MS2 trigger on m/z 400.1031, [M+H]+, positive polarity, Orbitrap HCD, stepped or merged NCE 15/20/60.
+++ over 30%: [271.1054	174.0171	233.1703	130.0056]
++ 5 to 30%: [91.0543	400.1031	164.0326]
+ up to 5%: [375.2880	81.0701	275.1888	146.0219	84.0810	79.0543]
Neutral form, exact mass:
399.0961
Composition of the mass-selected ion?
C18H18ClF3N3O2+
Product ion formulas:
271.1054 C13H14F3N2O+, 174.0171 C7H3F3NO+, 130.0056 C5H5ClNO+, 81.0701 C6H9+
Ion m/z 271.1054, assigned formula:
C13H14F3N2O+
Identify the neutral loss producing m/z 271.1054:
C5H4ClNO
Which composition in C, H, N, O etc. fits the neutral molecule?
C18H17ClF3N3O2
How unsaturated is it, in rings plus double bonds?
10
Functional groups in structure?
amide; pyridine; piperidine; trifluoromethyl; aryl chloride
Putative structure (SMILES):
O=C(c1ccc(C(F)(F)F)nc1)N1CCC(COc2ccncc2Cl)CC1
